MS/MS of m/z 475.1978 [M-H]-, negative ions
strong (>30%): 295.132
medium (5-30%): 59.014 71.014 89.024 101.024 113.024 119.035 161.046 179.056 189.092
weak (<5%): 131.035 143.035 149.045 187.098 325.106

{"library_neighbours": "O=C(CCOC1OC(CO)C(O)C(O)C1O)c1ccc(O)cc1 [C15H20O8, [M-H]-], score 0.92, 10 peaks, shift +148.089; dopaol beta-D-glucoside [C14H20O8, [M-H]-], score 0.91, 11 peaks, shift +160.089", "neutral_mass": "476.2046", "candidate_formulas": "C25H32O9 (+0.9 ppm), C22H29F5N4S (+3.7 ppm), C21H37ClF3O4P (-4.1 ppm); 123 CHNOPSFCl formulas within 5 ppm", "formula": "C25H32O9", "rdbe": "10", "class": "Linear diarylheptanoids", "groups": "ketone, phenol, alcohol, glycoside, benzene ring", "smiles": "O=C(CCc1ccc(O)cc1)CC(CCc1ccc(O)cc1)OC1OC(CO)C(O)C(O)C1O", "name": "1,7-bis(4-hydroxyphenyl)-5-[(2R,3R,4S,5S,6R)-3,4,5-trihydroxy-6-(hydroxymethyl)oxan-2-yl]oxyheptan-3-one", "instrument": "Orbitrap ID-X", "collision_energy": "15% (normalized)"}
